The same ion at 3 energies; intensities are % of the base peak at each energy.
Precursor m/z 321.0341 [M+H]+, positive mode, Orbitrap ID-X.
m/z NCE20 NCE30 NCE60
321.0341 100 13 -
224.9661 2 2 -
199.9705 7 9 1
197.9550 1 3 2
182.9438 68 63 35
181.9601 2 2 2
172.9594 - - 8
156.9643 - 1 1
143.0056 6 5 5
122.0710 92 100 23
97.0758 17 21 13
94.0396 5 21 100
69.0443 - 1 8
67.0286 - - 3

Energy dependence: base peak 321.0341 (C13H14BrN4O+) at low CE -> 94.0396 (C4H4N3+) at high CE.
Fragments: 182.9438 C7H4BrO+; 122.0710 C6H8N3+; 97.0758 C5H9N2+; 94.0396 C4H4N3+
Formula: C13H13BrN4O
Smiles: CCn1cc(C=NNC(=O)c2ccc(Br)cc2)cn1
